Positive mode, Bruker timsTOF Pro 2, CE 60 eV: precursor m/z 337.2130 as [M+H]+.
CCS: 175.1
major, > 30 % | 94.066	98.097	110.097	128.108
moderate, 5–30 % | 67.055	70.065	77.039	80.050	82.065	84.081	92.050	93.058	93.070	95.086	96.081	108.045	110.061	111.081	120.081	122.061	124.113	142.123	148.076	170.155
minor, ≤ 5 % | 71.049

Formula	C18H28N2O4
Groups	amide; alcohol; tertiary amine; benzene ring; piperidine
Name	N-(4-{2-hydroxy-3-[2-(2-hydroxyethyl)piperidin-1-yl]propoxy}phenyl)acetamide
Smiles	CC(=O)Nc1ccc(OCC(O)CN2CCCCC2CCO)cc1
